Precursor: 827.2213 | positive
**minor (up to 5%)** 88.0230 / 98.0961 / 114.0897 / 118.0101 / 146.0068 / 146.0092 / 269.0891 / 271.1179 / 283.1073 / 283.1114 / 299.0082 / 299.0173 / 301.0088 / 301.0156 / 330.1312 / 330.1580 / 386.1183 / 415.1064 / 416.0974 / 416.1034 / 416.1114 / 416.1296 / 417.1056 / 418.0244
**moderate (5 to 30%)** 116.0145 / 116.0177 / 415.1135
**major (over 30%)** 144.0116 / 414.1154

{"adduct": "[2M+H]+", "formula": "C17H23N3O5S2", "smiles": "S1CC(=O)N(CC(=O)Nc2ccc(S(=O)(=O)N3CC(C)OC(C)C3)cc2)C1", "name": "N-{4-[(2,6-dimethylmorpholin-4-yl)sulfonyl]phenyl}-2-(4-oxo-1,3-thiazolidin-3-yl)acetamide", "instrument": "Bruker timsTOF Pro 2", "collision_energy": "40 eV", "ccs": "283.2"}
